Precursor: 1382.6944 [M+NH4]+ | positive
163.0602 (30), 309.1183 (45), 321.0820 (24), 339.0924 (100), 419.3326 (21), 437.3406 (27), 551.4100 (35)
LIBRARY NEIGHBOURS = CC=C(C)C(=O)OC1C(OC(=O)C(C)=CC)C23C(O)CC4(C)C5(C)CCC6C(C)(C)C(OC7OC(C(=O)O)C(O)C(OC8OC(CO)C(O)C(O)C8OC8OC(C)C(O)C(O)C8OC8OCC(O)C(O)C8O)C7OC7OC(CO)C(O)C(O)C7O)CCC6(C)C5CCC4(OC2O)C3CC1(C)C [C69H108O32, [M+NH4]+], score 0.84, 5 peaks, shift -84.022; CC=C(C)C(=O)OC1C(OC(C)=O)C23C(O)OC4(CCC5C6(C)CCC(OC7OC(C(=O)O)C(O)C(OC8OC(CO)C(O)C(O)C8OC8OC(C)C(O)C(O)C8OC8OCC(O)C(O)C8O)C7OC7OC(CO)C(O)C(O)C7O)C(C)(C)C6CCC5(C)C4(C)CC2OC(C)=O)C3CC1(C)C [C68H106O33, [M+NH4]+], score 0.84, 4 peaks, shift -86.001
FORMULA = C65H104O30
PRECURSOR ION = C65H108NO30+
SMILES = CCCC=CC(=O)OC1CC(C)(C)CC2C13C(O)CC1(C)C4(C)CCC5C(C)(C)C(OC6OC(C(=O)O)C(O)C(OC7OC(CO)C(O)C(O)C7OC7OC(C)C(O)C(O)C7OC7OCC(O)(CO)C7O)C6OC6OC(CO)C(O)C(O)C6O)CCC5(C)C4CCC21OC3O
INSTRUMENT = Orbitrap ID-X
COLLISION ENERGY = NCE 15%
